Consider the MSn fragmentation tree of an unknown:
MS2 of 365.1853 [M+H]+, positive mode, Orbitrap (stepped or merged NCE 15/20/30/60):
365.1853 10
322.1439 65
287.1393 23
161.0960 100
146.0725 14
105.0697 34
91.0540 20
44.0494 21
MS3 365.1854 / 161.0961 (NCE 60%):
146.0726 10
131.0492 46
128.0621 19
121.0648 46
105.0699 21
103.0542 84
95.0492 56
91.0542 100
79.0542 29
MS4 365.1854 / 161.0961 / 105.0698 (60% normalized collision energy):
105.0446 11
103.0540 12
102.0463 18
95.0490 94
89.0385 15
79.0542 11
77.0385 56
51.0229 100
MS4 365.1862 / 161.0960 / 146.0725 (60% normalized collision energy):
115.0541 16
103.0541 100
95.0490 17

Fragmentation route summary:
C22H25N2O3+, minus C11H12N2O2 gives C11H13O+, minus C3H4O gives C8H9+
C22H25N2O3+, minus C11H12N2O2 gives C11H13O+, minus CH3 gives C10H10O+
1. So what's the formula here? C22H24N2O3
2. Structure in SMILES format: COc1ccccc1C1(CNC(=O)C2CN(C)C(=O)c3ccccc32)CC1
